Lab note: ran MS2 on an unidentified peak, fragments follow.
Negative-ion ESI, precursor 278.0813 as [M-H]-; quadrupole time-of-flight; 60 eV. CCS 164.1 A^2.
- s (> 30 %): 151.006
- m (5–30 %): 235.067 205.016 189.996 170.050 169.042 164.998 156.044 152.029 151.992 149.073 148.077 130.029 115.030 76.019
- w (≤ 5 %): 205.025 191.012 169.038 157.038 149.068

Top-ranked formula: C12H14ClN5O. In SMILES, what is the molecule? CCC(C)C(=O)Nc1cc(Cl)ccc1-c1nnn[nH]1.
